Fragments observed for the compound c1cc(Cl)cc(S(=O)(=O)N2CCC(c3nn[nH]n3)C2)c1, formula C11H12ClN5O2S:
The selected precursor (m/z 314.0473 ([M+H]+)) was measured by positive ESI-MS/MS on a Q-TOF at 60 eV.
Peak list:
m/z,Abund,Annotation
111.0003,999,C6H4Cl+
75.0238,322,C6H3+
74.0162,166,C6H2+
84.9837,44,
83.0478,27,
139.0068,22,
68.0486,22,C4H6N+
CCS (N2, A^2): 169.2
